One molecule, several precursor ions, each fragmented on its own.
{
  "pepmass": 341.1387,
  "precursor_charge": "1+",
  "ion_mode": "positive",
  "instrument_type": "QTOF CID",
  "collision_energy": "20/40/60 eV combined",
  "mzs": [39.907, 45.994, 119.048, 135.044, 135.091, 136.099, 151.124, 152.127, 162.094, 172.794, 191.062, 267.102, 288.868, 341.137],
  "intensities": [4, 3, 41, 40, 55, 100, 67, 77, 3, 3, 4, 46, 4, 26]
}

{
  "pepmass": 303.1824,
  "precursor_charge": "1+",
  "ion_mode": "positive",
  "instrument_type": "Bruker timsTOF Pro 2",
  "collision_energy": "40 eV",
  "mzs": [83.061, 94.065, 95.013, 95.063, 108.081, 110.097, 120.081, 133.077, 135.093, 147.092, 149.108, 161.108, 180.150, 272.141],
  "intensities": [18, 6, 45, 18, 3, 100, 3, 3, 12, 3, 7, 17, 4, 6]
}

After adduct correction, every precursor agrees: 302.1755 from 341.1387 as [M+K]+; 302.1751 from 303.1824 as [M+H]+.
Formula	C16H22N4O2
Fragments	from the [M+H]+ precursor, 161.108 C10H13N2+, 135.093 C8H11N2+, 110.097 C7H12N+, 95.013 C5H3O2+, 83.061 C4H7N2+
Smiles	CN1CCCC(CNC(=O)c2ccoc2)C1c1cncn1C
